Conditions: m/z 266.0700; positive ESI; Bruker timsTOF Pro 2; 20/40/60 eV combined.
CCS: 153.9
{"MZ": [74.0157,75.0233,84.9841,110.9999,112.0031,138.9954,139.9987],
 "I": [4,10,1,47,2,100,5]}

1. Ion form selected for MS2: [M+H]+
2. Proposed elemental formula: C12H12ClN3O2
3. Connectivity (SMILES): n1oc(C)nc1CN(C)C(=O)c1ccccc1Cl
4. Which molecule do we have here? 2-chloro-N-methyl-N-[(5-methyl-1,2,4-oxadiazol-3-yl)methyl]benzamide
